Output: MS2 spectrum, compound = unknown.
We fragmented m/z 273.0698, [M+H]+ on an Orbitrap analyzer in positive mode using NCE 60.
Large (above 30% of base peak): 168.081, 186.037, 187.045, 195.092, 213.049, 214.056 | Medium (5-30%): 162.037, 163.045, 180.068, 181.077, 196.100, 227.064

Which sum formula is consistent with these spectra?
C14H12N2O2S
Deduced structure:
Cc1cc(C)c2c(-n3cccc3)c(C(=O)O)sc2n1
